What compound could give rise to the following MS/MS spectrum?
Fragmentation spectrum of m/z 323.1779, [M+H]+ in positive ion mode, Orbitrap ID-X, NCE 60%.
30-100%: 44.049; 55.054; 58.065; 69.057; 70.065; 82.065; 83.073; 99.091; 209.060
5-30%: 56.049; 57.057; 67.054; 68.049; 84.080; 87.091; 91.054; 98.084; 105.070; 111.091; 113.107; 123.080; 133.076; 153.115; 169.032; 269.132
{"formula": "C17H26N2O2S", "smiles": "Cc1ccc(S(=O)(=O)N2CCCN(C3CCC3)CC2)cc1C", "name": "1-cyclobutyl-4-((3,4-dimethylphenyl)sulfonyl)-1,4-diazepane"}
